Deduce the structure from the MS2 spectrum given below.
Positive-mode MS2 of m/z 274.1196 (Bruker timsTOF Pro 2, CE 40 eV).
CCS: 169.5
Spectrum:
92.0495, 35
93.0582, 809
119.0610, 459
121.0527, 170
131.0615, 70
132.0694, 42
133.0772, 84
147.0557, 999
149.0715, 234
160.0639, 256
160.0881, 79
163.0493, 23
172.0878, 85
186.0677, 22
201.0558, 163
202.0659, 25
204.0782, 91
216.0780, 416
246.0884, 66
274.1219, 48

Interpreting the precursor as [M+H]+ gives M = 274.1196 - 1.0073, i.e. 273.1123 Da.
Filtering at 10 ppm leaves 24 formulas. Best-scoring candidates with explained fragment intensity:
C14H15N3O3 +3.6 ppm, 100%
C8H16N7O2P +7.4 ppm, 99%
C9H13F2N7O -9.7 ppm, 86%
Rather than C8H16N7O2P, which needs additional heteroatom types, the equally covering C14H15N3O3 is selected (+3.6 ppm, RDBE 9).
Fragments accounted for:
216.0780 C11H10N3O2+, loss of C3H6O
204.0782 C10H10N3O2+, loss of C4H6O
172.0878 C10H10N3+, loss of C4H6O3
160.0639 C9H8N2O+, loss of C5H8NO2
149.0715 C8H9N2O+, loss of C6H7NO2
147.0557 C8H7N2O+, loss of C6H9NO2
133.0772 C8H9N2+, loss of C6H7NO3
119.0610 C7H7N2+, loss of C7H9NO3
93.0582 C6H7N+, loss of C8H9N2O3
Fragment-to-structure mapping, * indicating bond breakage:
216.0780 *CN(*)C(=O)c1coc(-c2ccnc(C)c2)n1
204.0782 *N(*)C(=O)c1coc(-c2ccnc(C)c2)n1
160.0639 *c1coc(-c2ccnc(C)c2)n1
147.0557 *c1cc(-c2nc(*)co2)ccn1
Answer: {1-[2-(2-methylpyridin-4-yl)-1,3-oxazole-4-carbonyl]azetidin-2-yl}methanol; C14H15N3O3; Cc1cc(-c2nc(C(=O)N3CCC3CO)co2)ccn1
